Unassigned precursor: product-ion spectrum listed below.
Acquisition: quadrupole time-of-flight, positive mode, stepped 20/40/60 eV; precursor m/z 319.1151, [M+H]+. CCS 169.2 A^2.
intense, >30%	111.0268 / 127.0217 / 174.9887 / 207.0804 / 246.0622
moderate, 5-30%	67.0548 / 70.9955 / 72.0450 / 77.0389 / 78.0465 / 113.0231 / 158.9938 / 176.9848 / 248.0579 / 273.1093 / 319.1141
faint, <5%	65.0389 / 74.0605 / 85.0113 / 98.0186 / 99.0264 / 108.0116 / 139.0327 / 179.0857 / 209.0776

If [M+H]+ is correct, the neutral compound is 319.1151 - 1.0073 = 318.1078 Da.
Got 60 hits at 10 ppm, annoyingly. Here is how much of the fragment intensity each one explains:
C11H16F2N6OS +1.2 ppm, 92%
C13H22N2O3S2 +2.0 ppm, 96%
C8H14F4N6O3 +4.6 ppm, 64%
C14H15FN6S +4.8 ppm, 82%
The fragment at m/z 273.1093 argues against C11H16F2N6OS, since only C13H22N2O3S2 gives a fit, namely C12H21N2OS2+.
Best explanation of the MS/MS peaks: C13H22N2O3S2 (+2.0 ppm, RDBE 4).
How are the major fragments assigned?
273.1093 C12H21N2OS2+, loss of CH2O2
246.0622 C10H16NO2S2+, loss of C3H7NO
207.0804 C7H15N2O3S+, loss of C6H8S
179.0857 C6H15N2O2S+, loss of C7H8OS
174.9887 C6H7O2S2+, loss of C7H16N2O
158.9938 C6H7OS2+, loss of C7H16N2O2
111.0268 C6H7S+, loss of C7H16N2O3S
72.0450 C3H6NO+, loss of C10H17NO2S2
67.0548 C5H7+, loss of C8H16N2O3S2
Rough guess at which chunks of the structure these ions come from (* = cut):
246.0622 *C(NS(=O)(=O)c1cc(C)sc1C)C(C)C
207.0804 *S(=O)(=O)NC(C(=O)N(C)C)C(C)C
174.9887 *S(=O)(=O)c1cc(C)sc1C
111.0268 *c1cc(C)sc1C
Verdict: Cc1cc(S(=O)(=O)NC(C(=O)N(C)C)C(C)C)c(C)s1 (formula C13H22N2O3S2).
